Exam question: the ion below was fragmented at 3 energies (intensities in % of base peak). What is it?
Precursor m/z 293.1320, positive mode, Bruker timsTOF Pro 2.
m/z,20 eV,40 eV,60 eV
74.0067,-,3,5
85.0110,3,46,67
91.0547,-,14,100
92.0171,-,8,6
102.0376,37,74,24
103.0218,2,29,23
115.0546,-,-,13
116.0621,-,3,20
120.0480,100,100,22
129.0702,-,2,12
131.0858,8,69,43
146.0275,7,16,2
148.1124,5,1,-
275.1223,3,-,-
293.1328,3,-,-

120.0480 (C4H10NOS+) dominates at low energy and 91.0547 (C7H7+) at high energy.
Question: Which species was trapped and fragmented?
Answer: [M+H]+
Question: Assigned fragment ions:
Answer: 146.0275 C5H8NO2S+; 131.0858 C10H11+; 129.0702 C10H9+; 120.0480 C4H10NOS+; 116.0621 C9H8+; 115.0546 C9H7+; 103.0218 C4H7OS+; 102.0376 C4H8NS+
Question: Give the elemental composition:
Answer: C15H20N2O2S
Question: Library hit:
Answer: rac-3-[(1R,2S)-1-methyl-2,3-dihydro-1H-inden-2-yl]-1-(1-oxo-1lambda4-thiolan-3-yl)urea
Question: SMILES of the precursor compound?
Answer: CC1c2ccccc2CC1NC(=O)NC1CCS(=O)C1
